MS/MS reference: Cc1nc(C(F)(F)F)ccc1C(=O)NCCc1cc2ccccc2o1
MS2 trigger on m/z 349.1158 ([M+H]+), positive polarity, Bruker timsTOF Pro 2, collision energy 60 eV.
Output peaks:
#mass I(rel)
91.042 15
91.054 15
92.050 13
113.020 16
115.055 33
117.070 29
120.025 15
127.054 6
140.031 100
142.046 13
157.058 21
160.038 96
161.045 48
168.026 47
169.058 9
188.032 34
Ion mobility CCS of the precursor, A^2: 173.2
